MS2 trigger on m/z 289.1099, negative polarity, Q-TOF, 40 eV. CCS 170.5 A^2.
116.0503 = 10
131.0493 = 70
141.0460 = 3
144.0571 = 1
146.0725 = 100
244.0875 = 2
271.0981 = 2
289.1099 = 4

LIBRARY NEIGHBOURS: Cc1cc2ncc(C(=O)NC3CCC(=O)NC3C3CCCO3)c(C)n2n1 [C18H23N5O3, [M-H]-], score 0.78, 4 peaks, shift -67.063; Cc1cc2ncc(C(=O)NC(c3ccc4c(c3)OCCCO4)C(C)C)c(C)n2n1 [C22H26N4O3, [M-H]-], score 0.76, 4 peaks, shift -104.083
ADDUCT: [M-H]-
FORMULA: C17H14N4O
FRAGMENTS: 146.0725 C8H8N3-, 141.0460 C9H5N2-, 116.0503 C8H6N-
NAME: N-(1-methyl-1H-1,3-benzodiazol-2-yl)-1H-indole-7-carboxamide
SMILES: Cn1c(NC(=O)c2cccc3cc[nH]c23)nc2ccccc21
